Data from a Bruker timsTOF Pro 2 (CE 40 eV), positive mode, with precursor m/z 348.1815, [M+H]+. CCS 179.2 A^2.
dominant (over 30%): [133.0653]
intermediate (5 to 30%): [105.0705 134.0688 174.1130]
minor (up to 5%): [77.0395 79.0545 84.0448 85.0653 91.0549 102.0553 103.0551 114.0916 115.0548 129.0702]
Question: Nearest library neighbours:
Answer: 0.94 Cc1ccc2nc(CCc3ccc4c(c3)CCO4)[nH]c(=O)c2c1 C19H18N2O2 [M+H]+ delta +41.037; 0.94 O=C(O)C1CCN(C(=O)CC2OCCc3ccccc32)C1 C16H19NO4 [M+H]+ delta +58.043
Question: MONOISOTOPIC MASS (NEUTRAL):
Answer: 347.1733
Question: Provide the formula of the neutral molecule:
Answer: C19H25NO5
Question: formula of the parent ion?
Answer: C19H26NO5+
Question: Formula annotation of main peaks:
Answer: 174.1130 C8H16NO3+, 133.0653 C9H9O+, 105.0705 C8H9+
Question: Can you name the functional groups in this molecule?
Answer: carboxylic acid; amide; benzene ring
Question: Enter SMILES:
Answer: O=C(O)CCN(C(=O)CC1OCCc2ccccc21)C1CCOCC1
